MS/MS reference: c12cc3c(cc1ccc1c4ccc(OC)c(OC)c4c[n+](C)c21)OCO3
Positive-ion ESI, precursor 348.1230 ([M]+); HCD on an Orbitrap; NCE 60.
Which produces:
290.082(100);
304.097(77);
332.092(66);
318.076(29);
330.076(14);
316.098(12);
246.092(9);
287.095(8);
275.095(7);
232.076(7);
303.090(6);
316.060(5);
274.087(5);
260.071(5);
289.074(5);
315.089(4);
286.087(4);
276.102(4);
288.103(4);
302.082(3)
